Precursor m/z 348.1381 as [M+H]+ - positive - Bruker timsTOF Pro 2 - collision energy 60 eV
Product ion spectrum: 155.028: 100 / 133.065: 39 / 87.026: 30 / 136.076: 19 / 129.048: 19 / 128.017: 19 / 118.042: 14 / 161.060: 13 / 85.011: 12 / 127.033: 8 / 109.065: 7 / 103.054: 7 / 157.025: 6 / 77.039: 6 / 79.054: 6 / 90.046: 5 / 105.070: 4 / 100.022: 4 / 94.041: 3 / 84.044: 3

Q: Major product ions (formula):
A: 155.028 C6H7N2OS+; 136.076 C8H10NO+; 133.065 C9H9O+
Q: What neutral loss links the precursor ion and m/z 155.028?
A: C11H15NO2
Q: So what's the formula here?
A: C17H21N3O3S
Q: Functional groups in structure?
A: amide, methoxy, benzene ring, thiazole
Q: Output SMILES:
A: COc1ccc(C(CC(=O)Nc2nc(C)c(C)s2)NC(C)=O)cc1
